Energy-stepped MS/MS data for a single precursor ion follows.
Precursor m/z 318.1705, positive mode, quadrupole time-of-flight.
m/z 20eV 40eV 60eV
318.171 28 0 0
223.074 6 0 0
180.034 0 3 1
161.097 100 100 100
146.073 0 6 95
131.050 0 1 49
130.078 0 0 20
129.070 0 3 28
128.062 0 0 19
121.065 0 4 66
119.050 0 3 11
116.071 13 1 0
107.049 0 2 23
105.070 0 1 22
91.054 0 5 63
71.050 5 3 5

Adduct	[M+H]+
Formula	C18H23NO4
Smiles	COc1ccc2c(c1)CCCC2CC(=O)N1CCC(C(=O)O)C1
